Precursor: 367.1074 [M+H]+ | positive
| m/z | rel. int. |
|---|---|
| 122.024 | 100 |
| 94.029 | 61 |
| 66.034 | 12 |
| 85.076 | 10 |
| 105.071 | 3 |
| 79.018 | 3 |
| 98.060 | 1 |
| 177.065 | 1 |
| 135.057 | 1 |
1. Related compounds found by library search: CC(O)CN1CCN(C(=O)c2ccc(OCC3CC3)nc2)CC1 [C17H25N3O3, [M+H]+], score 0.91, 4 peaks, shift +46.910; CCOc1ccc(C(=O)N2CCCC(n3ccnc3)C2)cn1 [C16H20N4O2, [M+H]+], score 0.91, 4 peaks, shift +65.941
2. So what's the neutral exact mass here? 366.0998
3. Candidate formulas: C15H18N4O5S (+0.9 ppm), C15H18F4N2O2S (-6.5 ppm), C15H23FO5S2 (+8.3 ppm), C23H14F4 (-8.3 ppm), C12H14N8O6 (-9.6 ppm); 134 CHNOPSFCl formulas within 10 ppm
4. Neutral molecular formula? C15H18N4O5S
5. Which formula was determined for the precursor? C15H19N4O5S+
6. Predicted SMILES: Cc1noc(C)c1S(=O)(=O)N1CCN(C(=O)c2ccc(O)nc2)CC1
7. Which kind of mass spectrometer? Bruker timsTOF Pro 2
8. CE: 60 eV
9. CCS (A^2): 185.9
